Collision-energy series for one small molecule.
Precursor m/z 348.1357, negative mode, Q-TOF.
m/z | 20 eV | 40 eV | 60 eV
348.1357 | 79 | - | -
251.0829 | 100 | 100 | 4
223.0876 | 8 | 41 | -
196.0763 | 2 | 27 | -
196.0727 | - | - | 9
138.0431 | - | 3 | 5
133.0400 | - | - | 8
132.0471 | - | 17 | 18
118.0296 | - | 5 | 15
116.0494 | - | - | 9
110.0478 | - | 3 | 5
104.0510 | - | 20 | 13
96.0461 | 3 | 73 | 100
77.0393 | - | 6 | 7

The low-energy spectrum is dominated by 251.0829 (C15H11N2O2-), the high-energy spectrum by 96.0461 (C5H6NO-).
ADDUCT: [M-H]-
FORMULA: C20H19N3O3
SMILES: c1(C(=O)Nc2ccccc2)cccc(CNC(=O)c2oc(C)nc2C)c1
